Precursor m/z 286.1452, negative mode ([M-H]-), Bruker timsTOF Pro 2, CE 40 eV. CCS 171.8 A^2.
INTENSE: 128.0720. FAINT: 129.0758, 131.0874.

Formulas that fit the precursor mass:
C9H23ClFN5O2 (+0.2 ppm), C17H21NO3 (+1.2 ppm), C10H21N7OS (-1.2 ppm), C7H22FN7O2S (-5.2 ppm); 16 CHNOPSFCl formulas within 10 ppm
Based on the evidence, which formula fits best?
C17H21NO3
Annotate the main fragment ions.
128.0720 C6H10NO2-
Q: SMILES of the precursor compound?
OC(=O)C1CCCN(C(=O)CCC=Cc2ccccc2)C1
